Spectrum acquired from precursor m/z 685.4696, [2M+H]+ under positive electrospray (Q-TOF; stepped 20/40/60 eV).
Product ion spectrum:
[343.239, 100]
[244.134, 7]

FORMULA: C21H30N2O2
SMILES: N1(C(=O)c2ccc(NC(=O)C3(CC)CCC3)c(C)c2)CCCC(C)C1
